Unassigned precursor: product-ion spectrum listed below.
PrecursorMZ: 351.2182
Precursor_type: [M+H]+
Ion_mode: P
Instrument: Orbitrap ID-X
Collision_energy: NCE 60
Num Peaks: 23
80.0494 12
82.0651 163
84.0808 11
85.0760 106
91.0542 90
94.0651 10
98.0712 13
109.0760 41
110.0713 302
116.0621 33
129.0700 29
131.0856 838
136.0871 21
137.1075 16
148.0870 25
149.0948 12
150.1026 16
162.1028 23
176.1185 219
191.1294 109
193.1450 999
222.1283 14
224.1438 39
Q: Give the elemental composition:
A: C21H26N4O
Q: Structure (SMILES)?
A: n12c(nnc1C1CCN(C(=O)Cc3ccc4c(c3)CCC4)CC1)CCC2
